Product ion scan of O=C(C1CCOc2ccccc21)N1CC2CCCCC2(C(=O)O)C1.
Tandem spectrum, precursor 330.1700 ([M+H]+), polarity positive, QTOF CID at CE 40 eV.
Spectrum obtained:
big peaks (30-100%): 133.065 [C9H9O+], 124.113 [C8H14N+], 105.071 [C8H9+]
mid-size peaks (5-30%): 170.118 [C9H16NO2+]
small peaks (0-5%): 152.107 [C9H14NO+], 95.086 [C7H11+], 79.054 [C6H7+]
